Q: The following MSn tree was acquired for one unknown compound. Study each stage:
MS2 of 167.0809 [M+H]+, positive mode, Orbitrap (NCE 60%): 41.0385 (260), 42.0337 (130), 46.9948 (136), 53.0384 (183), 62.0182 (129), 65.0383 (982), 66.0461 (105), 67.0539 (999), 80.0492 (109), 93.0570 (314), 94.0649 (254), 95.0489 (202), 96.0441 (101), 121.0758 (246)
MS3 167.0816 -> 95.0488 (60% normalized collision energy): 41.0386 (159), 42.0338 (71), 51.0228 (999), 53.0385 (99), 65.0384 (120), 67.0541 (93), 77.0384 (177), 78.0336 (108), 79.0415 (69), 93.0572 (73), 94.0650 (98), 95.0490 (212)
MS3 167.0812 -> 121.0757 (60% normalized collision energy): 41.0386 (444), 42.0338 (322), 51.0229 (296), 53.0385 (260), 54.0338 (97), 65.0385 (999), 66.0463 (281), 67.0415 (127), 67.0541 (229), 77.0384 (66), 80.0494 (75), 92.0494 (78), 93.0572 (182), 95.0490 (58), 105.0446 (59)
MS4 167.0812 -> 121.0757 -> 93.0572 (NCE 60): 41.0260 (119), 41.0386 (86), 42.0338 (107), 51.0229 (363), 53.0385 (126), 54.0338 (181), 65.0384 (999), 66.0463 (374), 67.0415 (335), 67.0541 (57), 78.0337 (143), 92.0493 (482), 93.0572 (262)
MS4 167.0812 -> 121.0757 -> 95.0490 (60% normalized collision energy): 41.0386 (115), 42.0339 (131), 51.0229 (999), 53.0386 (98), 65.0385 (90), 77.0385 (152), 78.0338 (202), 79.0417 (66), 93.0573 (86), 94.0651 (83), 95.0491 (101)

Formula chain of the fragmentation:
C8H11N2O2+ -(CH2O2)-> C7H9N2+ -(CH2N)-> C6H7N+
Formula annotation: C8H10N2O2
Annotation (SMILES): O=C(O)Cn1cc(C2CC2)cn1
